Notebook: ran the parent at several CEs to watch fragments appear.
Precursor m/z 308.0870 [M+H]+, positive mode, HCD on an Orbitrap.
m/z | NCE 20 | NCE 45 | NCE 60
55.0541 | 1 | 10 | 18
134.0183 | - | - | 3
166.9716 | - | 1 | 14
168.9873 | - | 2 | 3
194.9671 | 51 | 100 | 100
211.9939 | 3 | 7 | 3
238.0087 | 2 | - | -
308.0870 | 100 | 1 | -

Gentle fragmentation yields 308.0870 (C16H19ClNOS+) as the main ion, while stronger fragmentation makes 194.9671 (C9H4ClOS+) the main ion.
{"fragments": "194.9671 C9H4ClOS+, 166.9716 C8H4ClS+, 55.0541 C4H7+", "formula": "C16H18ClNOS", "smiles": "CC1CCCC(C)N1C(=O)c1sc2ccccc2c1Cl", "name": "1-[(3-chloro-1-benzothien-2-yl)carbonyl]-2,6-dimethylpiperidine"}
